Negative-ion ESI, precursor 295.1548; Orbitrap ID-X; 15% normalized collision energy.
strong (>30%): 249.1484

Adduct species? [M+HCOO]-. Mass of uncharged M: 250.1569. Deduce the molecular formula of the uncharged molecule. C15H22O3. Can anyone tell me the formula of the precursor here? C16H23O5-. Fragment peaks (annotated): 249.1484 C15H21O3-. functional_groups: carboxylic acid, alcohol. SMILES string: CC1CCC2C(C(=O)O)=CC3(O)CC(C)(C)CC123.
